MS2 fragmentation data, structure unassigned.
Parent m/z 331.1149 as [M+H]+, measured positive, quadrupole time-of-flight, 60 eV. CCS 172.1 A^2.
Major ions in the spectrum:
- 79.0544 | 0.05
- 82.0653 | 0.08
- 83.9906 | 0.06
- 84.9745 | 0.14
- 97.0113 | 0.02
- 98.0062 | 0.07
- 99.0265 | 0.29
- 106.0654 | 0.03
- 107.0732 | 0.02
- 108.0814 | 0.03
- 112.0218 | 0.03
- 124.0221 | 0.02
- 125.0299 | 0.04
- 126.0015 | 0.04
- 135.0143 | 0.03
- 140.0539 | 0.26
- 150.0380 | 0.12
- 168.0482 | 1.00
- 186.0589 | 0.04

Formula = C14H22N2O3S2
Smiles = CC(C)Cc1nc(C(=O)N2CCC(C)S(=O)(=O)CC2)cs1
